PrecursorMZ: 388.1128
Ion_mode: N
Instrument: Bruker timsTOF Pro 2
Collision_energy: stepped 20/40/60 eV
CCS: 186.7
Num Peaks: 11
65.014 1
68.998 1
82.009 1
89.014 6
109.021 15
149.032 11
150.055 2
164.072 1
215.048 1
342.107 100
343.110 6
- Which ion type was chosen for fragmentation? [M+HCOO]-
- Which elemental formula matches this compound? C15H16F3N3O3
- Determine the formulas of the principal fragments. 342.107 C15H15F3N3O3-, 149.032 C5H4F3N2-, 109.021 C5H2FN2-
- Output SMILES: c1c(C(=O)NCc2ccc(OC)c(OC)c2)cnn1CC(F)(F)F
